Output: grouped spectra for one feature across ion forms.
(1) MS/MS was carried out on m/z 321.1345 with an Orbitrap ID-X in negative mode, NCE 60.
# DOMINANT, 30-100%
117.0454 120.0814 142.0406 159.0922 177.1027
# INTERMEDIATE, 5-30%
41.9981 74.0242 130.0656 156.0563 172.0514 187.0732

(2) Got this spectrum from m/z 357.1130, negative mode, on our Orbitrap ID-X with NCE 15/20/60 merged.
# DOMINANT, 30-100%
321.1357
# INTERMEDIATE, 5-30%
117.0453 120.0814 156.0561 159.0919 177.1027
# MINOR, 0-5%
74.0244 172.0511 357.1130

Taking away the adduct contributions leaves 322.1418 from 321.1345 as [M-H]-, 322.1436 from 357.1130 as [M+Cl]-.
Formula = C18H18N4O2
Fragments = from the [M+Cl]- precursor, 321.1357 C18H17N4O2-; 177.1027 C10H13N2O-; 159.0919 C10H11N2-; 120.0814 C8H10N-; 117.0453 C7H5N2-
Smiles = Cc1cccc(C)c1NC(=O)CNC(=O)c1ccc2[nH]ncc2c1
